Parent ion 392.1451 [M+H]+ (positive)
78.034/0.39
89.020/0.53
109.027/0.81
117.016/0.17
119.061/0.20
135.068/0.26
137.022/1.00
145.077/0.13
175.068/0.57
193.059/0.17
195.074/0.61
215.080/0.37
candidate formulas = C17H16F3N7O (+2.5 ppm), C19H17N7O3 (-3.7 ppm), C18H25Cl2F2N3 (-3.9 ppm), C15H25N3O7S (-8.9 ppm); 118 CHNOPSFCl formulas within 10 ppm
formula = C17H16F3N7O
rdbe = 12
smiles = FC(F)(F)C1(c2nc(-c3nnc(C4CC4)[nH]3)no2)CCN(c2ccccn2)C1
instrument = Bruker timsTOF Pro 2
collision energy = 60 eV
ccs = 184.3
